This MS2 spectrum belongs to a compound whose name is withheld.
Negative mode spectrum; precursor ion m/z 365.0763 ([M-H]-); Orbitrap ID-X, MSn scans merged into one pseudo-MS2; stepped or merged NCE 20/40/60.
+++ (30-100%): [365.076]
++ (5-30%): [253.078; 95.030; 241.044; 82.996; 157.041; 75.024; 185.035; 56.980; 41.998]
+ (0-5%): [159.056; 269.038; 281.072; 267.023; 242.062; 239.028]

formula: C20H15FN2O2S
rdbe: 14
smiles: c12cc(NC(=O)c3ccc(F)cc3)ccc1CCN2C(=O)c1cccs1
